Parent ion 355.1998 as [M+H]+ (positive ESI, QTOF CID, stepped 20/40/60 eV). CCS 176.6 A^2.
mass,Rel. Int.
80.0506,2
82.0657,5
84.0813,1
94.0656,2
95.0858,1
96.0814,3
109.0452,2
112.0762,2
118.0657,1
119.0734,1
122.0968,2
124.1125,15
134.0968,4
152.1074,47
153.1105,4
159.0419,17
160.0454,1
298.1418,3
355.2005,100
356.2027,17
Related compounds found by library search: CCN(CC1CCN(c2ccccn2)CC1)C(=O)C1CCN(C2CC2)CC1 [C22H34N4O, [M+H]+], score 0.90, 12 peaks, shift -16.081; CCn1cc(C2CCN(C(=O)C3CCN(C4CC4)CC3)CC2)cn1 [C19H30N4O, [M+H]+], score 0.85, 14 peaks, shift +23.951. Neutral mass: 354.1919. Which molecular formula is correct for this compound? C19H25F3N2O. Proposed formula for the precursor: C19H26F3N2O+. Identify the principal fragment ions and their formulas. 159.0419 C8H6F3+; 152.1074 C9H14NO+; 134.0968 C9H12N+; 124.1125 C8H14N+; 82.0657 C5H8N+. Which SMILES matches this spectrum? CC(CNC(=O)C1CCN(C2CC2)CC1)c1ccc(C(F)(F)F)cc1.
